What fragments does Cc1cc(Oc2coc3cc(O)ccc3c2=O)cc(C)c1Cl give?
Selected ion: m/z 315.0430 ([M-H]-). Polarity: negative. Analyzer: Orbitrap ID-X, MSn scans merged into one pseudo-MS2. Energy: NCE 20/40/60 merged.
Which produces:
> 30 %: [92.0268; 120.0217; 177.0192; 315.0429]
5–30 %: [91.0189; 121.0296; 148.0166; 176.0114]
≤ 5 %: [41.0031; 65.0032; 77.0396; 93.0346; 95.0503; 103.0189; 108.0215; 132.0214; 135.0085; 149.0245; 153.0187]
